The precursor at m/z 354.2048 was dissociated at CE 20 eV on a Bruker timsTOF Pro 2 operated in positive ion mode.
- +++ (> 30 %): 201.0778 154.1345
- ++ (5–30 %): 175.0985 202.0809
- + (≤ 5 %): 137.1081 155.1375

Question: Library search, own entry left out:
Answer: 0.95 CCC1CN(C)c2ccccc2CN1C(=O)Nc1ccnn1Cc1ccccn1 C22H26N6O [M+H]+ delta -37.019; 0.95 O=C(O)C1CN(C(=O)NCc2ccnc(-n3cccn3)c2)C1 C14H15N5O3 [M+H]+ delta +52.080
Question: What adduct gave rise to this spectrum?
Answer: [M+H]+
Question: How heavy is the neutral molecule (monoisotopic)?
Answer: 353.1964
Question: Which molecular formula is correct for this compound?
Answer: C18H23N7O
Question: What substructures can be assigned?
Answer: urea, pyridine, pyrazole
Question: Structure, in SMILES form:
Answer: Cc1cc(NC(=O)NCCc2c(C)nn(C)c2C)n(-c2ccccn2)n1
